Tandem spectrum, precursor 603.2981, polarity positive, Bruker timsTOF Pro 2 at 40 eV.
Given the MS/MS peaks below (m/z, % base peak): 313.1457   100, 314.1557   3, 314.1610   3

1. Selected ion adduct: [2M+Na]+
2. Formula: C15H19FN4O
3. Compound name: 4-[1-(2-fluorophenyl)ethyl]-2-(4-methyl-4H-1,2,4-triazol-3-yl)morpholine
4. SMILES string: CC(c1ccccc1F)N1CCOC(c2nncn2C)C1
